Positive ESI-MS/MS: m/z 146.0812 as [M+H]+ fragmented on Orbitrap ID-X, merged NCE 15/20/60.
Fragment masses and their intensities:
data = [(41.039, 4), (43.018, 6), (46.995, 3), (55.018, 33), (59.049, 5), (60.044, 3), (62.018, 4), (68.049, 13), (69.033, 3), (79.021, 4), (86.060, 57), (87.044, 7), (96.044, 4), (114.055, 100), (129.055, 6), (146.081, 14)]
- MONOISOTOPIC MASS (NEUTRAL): 145.0739
- What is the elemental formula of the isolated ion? C6H12NO3+
- Assigned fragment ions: 114.055 C5H8NO2+, 86.060 C4H8NO+, 55.018 C3H3O+
- Composition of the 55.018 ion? C3H3O+
- Losses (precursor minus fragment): CH4O (methanol) to 114.055
- Empirical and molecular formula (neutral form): C6H11NO3
- rdbe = 2
- To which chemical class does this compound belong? Organic acids and derivatives > Carboxylic acids and derivatives > Amino acids, peptides, and analogues
- Which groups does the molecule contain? ester; ketone; methoxy; primary amine
- Best-matching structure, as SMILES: COC(=O)CCC(=O)CN
- What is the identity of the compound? Methyl aminolevulinate
